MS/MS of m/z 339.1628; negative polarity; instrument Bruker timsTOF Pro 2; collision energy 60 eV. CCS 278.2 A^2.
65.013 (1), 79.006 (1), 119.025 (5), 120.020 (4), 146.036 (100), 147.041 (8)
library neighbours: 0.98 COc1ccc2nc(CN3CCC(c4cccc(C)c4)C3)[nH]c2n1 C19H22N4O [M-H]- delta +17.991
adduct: [M-H]-
candidate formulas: C19H21FN4O (+0.4 ppm), C18H28O4S (-2.2 ppm), C11H25FN6O3S (+2.3 ppm); 43 CHNOPSFCl formulas within 10 ppm
formula: C19H21FN4O
fragments: 146.036 C7H4N3O-, 119.025 C6H3N2O-
smiles: COc1ccc2nc(CN3CCC(c4cccc(F)c4)CC3)[nH]c2n1
